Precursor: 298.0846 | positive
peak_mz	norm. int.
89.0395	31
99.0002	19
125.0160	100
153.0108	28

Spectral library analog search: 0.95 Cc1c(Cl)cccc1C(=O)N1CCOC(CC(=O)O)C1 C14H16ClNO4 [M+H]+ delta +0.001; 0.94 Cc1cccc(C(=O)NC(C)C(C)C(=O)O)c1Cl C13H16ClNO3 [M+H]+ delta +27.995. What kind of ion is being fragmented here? [M+H]+. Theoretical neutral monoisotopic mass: 297.0768. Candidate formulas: C14H16ClNO4 (+1.8 ppm), C7H13ClFN7O3 (+7.0 ppm), C15H11N3O4 (+8.0 ppm); 46 CHNOPSFCl formulas within 10 ppm. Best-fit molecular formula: C14H16ClNO4. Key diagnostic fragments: 125.0160 = chlorobenzyl. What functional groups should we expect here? carboxylic acid, amide, benzene ring, morpholine, aryl chloride. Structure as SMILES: Cc1cccc(C(=O)N2CCOCC2CC(=O)O)c1Cl. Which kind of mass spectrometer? Bruker timsTOF Pro 2. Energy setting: 60 eV. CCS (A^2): 160.3.
